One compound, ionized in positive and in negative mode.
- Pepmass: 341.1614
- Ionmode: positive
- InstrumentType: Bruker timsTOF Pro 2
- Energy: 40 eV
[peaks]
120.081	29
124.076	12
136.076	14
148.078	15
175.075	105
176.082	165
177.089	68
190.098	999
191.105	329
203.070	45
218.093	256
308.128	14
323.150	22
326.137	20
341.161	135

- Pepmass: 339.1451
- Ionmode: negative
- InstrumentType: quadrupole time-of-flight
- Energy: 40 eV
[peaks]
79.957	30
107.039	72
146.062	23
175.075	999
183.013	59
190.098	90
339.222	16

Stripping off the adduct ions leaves 340.1541 from 341.1614 as [M+H]+; 340.1524 from 339.1451 as [M-H]-.
Formula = C18H20N4O3
Fragments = from the [M+H]+ precursor, 218.093 C11H12N3O2+; 190.098 C10H12N3O+; 176.082 C9H10N3O+
Smiles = COc1ccc(NC(=O)Cc2c(C)nc3c(c2C)c(=O)[nH]n3C)cc1
